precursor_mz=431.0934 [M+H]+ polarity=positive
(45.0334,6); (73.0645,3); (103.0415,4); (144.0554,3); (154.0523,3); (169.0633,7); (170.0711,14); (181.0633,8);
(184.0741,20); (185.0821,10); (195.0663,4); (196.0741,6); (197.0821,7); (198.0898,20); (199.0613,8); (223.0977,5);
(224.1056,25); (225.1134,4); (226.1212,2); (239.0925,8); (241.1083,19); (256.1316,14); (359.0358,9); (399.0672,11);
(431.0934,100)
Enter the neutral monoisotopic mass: 430.0866
Formula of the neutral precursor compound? C20H19ClN4O3S
Parent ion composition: C20H20ClN4O3S+
Which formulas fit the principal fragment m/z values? 399.0672 C19H16ClN4O2S+; 359.0358 C16H12ClN4O2S+; 241.1083 C13H13N4O+; 239.0925 C13H11N4O+; 185.0821 C10H9N4+
Enter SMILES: COCCCn1c(N)c(S(=O)(=O)c2ccc(Cl)cc2)c2nc3ccccc3nc21
Instrument: Orbitrap ID-X, MSn scans merged into one pseudo-MS2
Collision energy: NCE 20/40/45/60 merged
